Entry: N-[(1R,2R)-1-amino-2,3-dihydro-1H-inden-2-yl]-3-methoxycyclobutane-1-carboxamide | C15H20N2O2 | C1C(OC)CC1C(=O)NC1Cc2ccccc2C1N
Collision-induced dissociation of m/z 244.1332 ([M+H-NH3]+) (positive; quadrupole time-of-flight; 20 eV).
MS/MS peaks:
71.050   4 (C4H7O+)
81.035   2 (C5H5O+)
113.061   8 (C6H9O2+)
115.055   5 (C9H7+)
130.065   2 (C9H8N+)
132.082   100 (C9H10N+)
169.102   5
170.061   2 (C11H8NO+)
212.109   3 (C14H14NO+)
244.133   17 (C15H18NO2+)
